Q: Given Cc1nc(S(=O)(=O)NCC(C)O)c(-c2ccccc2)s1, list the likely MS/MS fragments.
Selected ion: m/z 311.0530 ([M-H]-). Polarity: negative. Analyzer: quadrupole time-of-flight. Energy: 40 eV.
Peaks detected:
HIGH, over 30%: 147.0155, 174.0386, 253.0119. MID, 5 to 30%: 77.9654, 116.0507, 133.0121, 140.0507.
